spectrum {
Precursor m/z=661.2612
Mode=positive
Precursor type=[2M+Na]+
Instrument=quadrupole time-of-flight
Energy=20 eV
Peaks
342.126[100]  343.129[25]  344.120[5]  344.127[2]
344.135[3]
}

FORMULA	C16H21N3O2S
